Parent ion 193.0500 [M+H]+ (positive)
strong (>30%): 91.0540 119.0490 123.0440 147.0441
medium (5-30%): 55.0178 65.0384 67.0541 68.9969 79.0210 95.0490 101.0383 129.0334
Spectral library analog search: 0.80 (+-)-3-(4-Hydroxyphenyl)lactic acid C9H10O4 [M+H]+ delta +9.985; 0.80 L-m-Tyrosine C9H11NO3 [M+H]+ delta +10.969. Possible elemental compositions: C10H8O4 (+2.4 ppm), C7H9FO5 (-3.5 ppm), C8H10F2OS (+3.5 ppm), C11H4N4 (-4.5 ppm). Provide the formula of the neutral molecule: C10H8O4. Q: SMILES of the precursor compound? Oc1cc(O)cc2cc(O)cc(O)c12. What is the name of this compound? 1,3,6,8-Tetrahydroxynaphthalene. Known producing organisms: Aspergillus fumigatus, Aspergillus flavus. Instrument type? Orbitrap ID-X. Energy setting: NCE 60.
